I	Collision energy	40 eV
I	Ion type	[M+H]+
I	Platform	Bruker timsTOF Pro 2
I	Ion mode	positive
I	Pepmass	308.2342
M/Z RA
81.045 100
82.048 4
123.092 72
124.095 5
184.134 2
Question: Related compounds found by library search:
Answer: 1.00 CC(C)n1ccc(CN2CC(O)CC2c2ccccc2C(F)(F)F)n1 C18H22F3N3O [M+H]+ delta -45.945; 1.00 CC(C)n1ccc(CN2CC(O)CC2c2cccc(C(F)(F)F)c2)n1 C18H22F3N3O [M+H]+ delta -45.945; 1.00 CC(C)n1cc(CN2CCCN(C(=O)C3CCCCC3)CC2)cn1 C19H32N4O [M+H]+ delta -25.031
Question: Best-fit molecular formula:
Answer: C17H29N3O2
Question: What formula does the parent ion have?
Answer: C17H30N3O2+
Question: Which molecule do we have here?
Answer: (2-{[1-(propan-2-yl)-1H-pyrazol-3-yl]methyl}-9-oxa-2-azaspiro[5.5]undecan-3-yl)methanol
Question: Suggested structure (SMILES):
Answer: n1(C(C)C)ccc(CN2CC3(CCOCC3)CCC2CO)n1
